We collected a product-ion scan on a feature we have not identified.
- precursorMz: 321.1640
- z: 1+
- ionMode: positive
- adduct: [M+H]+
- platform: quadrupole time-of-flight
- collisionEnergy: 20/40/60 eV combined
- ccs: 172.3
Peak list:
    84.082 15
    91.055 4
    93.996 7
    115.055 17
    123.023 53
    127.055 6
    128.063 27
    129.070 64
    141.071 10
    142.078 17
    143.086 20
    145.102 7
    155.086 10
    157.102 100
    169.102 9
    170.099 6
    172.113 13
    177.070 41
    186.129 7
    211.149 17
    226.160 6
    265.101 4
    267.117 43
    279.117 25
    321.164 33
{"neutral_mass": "320.1558", "precursor_ion": "C17H25N2O2S+", "fragments": "279.117 C14H19N2O2S+, 267.117 C13H19N2O2S+, 157.102 C12H13+, 143.086 C11H11+, 142.078 C11H10+, 129.070 C10H9+, 128.063 C10H8+, 115.055 C9H7+", "formula": "C17H24N2O2S", "rdbe": "7", "groups": "sulfonamide, benzene ring, pyrrolidine", "smiles": "CN(C1CCC1)S(=O)(=O)N1CCC2(CCc3ccccc32)C1"}
